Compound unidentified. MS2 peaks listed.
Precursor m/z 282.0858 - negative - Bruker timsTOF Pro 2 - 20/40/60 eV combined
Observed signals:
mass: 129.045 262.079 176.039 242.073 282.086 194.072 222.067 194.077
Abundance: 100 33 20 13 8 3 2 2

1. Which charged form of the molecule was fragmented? [M-H]-
2. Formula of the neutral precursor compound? C13H12F3N3O
3. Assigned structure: O=C(NCCCC(F)(F)F)c1ccnc2ccncc12
